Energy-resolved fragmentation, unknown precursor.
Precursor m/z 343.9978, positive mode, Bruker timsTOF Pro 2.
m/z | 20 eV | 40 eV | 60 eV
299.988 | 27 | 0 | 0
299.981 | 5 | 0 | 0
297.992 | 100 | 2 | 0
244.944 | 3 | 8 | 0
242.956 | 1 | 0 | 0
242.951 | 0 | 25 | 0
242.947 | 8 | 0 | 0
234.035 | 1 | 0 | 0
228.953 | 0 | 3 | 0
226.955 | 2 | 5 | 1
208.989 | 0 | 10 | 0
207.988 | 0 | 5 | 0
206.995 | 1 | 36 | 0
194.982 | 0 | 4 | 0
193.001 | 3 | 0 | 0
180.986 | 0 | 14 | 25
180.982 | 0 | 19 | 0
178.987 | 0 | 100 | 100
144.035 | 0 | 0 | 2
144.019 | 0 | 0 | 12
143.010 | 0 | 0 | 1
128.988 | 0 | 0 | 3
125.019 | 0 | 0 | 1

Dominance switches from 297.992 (C10H8ClF3NO2S+) to 178.987 (C7H3ClF3+) across the collision energy range.
ADDUCT	[M+H]+
FRAGMENTS	297.992 C10H8ClF3NO2S+, 242.951 C9H4ClO4S+, 178.987 C7H3ClF3+
FORMULA	C11H9ClF3NO4S
SMILES	FC(F)(F)c1ccc(Cl)c(S(=O)(=O)N2CCC2C(=O)O)c1
